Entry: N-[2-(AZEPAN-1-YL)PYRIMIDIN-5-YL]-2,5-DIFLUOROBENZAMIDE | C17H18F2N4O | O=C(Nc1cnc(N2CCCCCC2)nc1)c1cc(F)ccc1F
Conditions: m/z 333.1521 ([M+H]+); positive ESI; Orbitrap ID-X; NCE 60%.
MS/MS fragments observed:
263.073 90
251.073 18 C14H8FN4+
141.014 100 C7H3F2O+
124.050 40 C5H6N3O+
55.054 58 C4H7+
